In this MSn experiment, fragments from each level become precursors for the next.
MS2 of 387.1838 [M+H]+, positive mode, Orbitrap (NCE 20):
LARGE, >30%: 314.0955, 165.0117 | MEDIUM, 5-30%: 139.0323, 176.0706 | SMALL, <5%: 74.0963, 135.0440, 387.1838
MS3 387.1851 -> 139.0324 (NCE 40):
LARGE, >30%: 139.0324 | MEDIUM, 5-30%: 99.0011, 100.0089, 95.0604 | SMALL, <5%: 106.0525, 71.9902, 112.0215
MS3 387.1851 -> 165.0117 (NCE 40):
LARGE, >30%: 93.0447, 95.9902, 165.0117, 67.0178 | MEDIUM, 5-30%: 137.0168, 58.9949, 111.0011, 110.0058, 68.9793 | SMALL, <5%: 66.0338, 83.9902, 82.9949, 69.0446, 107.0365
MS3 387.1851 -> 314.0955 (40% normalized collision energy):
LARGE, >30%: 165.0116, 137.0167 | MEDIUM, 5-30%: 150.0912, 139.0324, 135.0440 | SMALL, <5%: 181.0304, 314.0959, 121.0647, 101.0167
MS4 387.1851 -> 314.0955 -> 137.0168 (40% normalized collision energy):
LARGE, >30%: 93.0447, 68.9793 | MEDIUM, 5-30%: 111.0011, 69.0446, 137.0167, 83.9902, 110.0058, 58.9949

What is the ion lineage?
C20H27N4O2S+ -(C14H20N2O2)-> C6H7N2S+
C20H27N4O2S+ -(C13H22N2O)-> C7H5N2OS+
C20H27N4O2S+ -(C4H11N)-> C16H16N3O2S+ -(C10H11NO2)-> C6H5N2S+
{"formula": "C20H26N4O2S", "smiles": "CCN(CC)C(CNC(=O)c1sc2nccn2c1C)c1cccc(OC)c1"}
